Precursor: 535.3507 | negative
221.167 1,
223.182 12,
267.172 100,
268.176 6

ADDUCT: [2M-H]-
NEUTRAL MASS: 268.1787
FORMULA: C14H24N2O3
FRAGMENTS: 267.172 C14H23N2O3-; 223.182 C13H23N2O-
RDBE: 4
SMILES: N(CCNC1CCCCCC1)C(=O)C1CC1C(=O)O
INSTRUMENT: Bruker timsTOF Pro 2
COLLISION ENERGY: 40 eV
CCS: 233.8
